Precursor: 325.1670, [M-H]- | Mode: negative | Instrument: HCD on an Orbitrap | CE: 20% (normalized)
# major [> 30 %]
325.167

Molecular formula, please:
C18H22N4O2
